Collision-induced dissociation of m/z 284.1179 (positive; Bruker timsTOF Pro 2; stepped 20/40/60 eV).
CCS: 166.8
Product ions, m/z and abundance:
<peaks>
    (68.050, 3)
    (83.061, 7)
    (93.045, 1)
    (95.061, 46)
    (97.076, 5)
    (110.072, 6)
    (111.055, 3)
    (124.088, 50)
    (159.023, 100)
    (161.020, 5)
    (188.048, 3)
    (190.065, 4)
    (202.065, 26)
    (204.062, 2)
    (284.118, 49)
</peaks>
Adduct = [M+H]+
Neutral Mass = 283.1103
Fragments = 202.065 C7H12N3O2S+; 159.023 C5H7N2O2S+; 124.088 C6H10N3+; 95.061 C5H7N2+; 83.061 C4H7N2+
Formula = C11H17N5O2S
Rdbe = 6
Groups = sulfonamide; pyrazole
Smiles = n1(C)cc(CN(C)S(=O)(=O)c2c(C)n[nH]c2C)cn1
